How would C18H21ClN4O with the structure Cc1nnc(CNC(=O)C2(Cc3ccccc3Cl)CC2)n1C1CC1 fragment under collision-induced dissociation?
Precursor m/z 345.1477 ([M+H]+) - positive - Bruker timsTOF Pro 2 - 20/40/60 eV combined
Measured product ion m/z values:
Mz 345.149 Int 1000 <C18H22ClN4O+>
Mz 130.078 Int 408 <C10H10+>
Mz 125.016 Int 362 <C7H6Cl+>
Mz 129.070 Int 354 <C10H9+>
Mz 165.047 Int 282 <C10H10Cl+>
Mz 193.042 Int 191 <C11H10ClO+>
Mz 128.063 Int 118 <C10H8+>
Mz 115.055 Int 96 <C9H7+>
Mz 136.088 Int 76 <C7H10N3+>
Mz 151.032 Int 48 <C9H8Cl+>
Mz 137.016 Int 45 <C8H6Cl+>
Mz 127.055 Int 45 <C10H7+>
Mz 163.032 Int 41 <C10H8Cl+>
Mz 96.056 Int 20 <C4H6N3+>
